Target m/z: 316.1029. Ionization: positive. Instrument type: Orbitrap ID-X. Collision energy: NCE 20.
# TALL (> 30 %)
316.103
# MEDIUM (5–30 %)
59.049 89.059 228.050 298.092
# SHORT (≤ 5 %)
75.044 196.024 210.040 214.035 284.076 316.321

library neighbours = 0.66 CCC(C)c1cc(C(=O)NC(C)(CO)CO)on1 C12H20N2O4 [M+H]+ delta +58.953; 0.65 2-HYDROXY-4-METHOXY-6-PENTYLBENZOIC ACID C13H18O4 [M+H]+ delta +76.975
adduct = [M+H]+
candidate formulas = C13H17NO8 (+0.7 ppm), C15H14FN5S (+0.7 ppm), C10H17F3N3O3P (-1.1 ppm), C11H17ClF3N3O2 (-1.6 ppm), C8H18ClN5O6 (+3.4 ppm); 21 CHNOPSFCl formulas within 5 ppm
formula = C13H17NO8
fragments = 298.092 C13H16NO7+, 228.050 C9H10NO6+, 214.035 C8H8NO6+, 89.059 C4H9O2+, 59.049 C3H7O+
class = Pyridinecarboxylic acids and derivatives
smiles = COC(=O)c1c(OC)c(=O)c(C(=O)O)cn1CC(OC)OC
